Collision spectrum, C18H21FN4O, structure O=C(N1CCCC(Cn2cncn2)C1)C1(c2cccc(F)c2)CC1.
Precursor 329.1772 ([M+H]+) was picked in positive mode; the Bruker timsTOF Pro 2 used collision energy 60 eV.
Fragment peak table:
strong (>30%): 115.055 135.061 [C9H8F+] 133.046 [C9H6F+] 109.045 [C7H6F+]
weak (<5%): 83.029 89.039 [C7H5+]
